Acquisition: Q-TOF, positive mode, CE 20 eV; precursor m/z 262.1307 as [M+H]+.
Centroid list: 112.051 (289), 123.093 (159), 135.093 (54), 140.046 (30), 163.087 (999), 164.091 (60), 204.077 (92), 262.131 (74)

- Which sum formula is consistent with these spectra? C12H15N5O2
- Annotated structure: Cc1ccc(N(C)C(=O)Cn2ncn(C)c2=O)nc1
- Can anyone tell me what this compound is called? N-methyl-2-(4-methyl-5-oxo-4,5-dihydro-1H-1,2,4-triazol-1-yl)-N-(5-methylpyridin-2-yl)acetamide
